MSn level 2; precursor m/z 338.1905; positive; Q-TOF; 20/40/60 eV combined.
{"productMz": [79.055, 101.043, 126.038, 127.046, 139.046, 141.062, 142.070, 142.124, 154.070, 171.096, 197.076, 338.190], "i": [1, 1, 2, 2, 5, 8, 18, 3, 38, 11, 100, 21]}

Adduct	[M+H]+
Formula	C17H27N3O2S
Smiles	CCc1nc(CCNC(=O)NC2CCCC3OCCC23)sc1C
